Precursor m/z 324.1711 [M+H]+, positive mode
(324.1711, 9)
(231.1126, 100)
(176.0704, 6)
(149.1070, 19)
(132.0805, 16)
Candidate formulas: C19H21N3O2 (+1.4 ppm), C16H22FN3O3 (-2.2 ppm), C9H19F2N9O2 (+2.6 ppm), C17H26NO3P (-3.7 ppm), C14H22ClN7 (+4.0 ppm); 15 CHNOPSFCl formulas within 5 ppm. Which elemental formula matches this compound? C19H21N3O2. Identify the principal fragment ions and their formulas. 231.1126 C13H15N2O2+; 176.0704 C10H10NO2+; 149.1070 C9H13N2+; 132.0805 C9H10N+. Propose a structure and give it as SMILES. CC(=NNC(=O)CCC(=O)Nc1ccccc1)c1ccc(C)cc1. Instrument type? Orbitrap ID-X. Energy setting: NCE 15%.
